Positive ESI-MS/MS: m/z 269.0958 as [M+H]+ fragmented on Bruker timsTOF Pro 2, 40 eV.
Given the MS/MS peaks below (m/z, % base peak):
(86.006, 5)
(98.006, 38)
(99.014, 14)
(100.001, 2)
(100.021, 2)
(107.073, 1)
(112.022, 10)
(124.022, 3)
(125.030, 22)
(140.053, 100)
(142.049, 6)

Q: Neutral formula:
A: C12H16N2O3S
Q: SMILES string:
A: CCC(C)(NC(=O)C1CC1C(=O)O)c1nccs1
